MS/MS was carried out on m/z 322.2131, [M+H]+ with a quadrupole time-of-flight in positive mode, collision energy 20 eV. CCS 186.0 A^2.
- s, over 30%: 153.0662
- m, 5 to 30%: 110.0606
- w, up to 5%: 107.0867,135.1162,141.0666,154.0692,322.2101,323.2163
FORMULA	C17H27N3O3
FRAGMENTS	153.0662 C7H9N2O2+, 110.0606 C6H8NO+
GROUPS	amide; pyrimidine
NAME	4-cyclohexyl-N-[(1-ethyl-2,4-dioxo-1,2,3,4-tetrahydropyrimidin-5-yl)methyl]butanamide
SMILES	CCn1cc(CNC(=O)CCCC2CCCCC2)c(=O)[nH]c1=O
